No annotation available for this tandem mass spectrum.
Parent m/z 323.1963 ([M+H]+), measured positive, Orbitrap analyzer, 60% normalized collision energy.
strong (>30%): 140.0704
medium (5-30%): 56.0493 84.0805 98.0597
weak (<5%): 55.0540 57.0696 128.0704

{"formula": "C17H26N2O4", "smiles": "Cc1cc(OC2CCN(C(=O)OC(C)(C)C)CC2)cc(=O)n1C", "name": "tert-butyl 4-[(1,6-dimethyl-2-oxo-1,2-dihydropyridin-4-yl)oxy]piperidine-1-carboxylate"}
